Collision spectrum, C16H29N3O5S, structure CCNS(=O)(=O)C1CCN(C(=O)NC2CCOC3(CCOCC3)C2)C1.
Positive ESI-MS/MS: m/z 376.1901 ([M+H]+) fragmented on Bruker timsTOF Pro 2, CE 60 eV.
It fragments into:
98.0968 (100%) "C6H12N+"
70.0656 (61%) "C4H8N+"
141.1025 (44%) "C7H13N2O+"
91.0543 (41%) "C7H7+"
79.0544 (39%) "C6H7+"
81.0700 (33%) "C6H9+"
86.0598 (18%) "C4H8NO+"
77.0385 (15%) "C6H5+"
113.0711 (13%) "C5H9N2O+"
107.0855 (12%) "C8H11+"
93.0699 (10%) "C7H9+"
105.0700 (9%) "C8H9+"
68.0494 (9%) "C4H6N+"
67.0543 (8%) "C5H7+"
85.0395 (6%) "C3H5N2O+"
95.0861 (5%) "C7H11+"
96.0810 (5%) "C6H10N+"
134.0277 (5%) "C4H8NO2S+"
96.0440 (4%) "C5H6NO+"
179.0854 (4%)
CCS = 185.9
